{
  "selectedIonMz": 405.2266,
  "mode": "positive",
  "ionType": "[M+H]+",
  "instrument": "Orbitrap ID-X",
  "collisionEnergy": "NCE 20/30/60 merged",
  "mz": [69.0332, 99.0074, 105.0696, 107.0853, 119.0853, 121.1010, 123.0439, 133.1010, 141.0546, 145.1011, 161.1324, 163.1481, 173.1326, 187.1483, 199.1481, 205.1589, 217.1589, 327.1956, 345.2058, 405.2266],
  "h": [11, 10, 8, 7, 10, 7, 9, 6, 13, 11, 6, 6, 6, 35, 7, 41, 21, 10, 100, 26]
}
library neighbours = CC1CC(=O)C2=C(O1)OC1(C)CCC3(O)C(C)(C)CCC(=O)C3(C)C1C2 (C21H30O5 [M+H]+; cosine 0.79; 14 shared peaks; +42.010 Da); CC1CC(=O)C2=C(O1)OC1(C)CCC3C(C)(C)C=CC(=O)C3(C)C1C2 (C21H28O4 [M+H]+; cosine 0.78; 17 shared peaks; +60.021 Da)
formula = C23H32O6
fragments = 345.2058 C21H29O4+, 217.1589 C15H21O+, 205.1589 C14H21O+, 187.1483 C14H19+, 145.1011 C11H13+, 141.0546 C7H9O3+, 119.0853 C9H11+, 69.0332 C4H5O+
class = Naphthopyrans
smiles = CC(=O)OC1CC(=O)C2(C)C3CC4=C(OC(C)CC4=O)OC3(C)CCC2C1(C)C
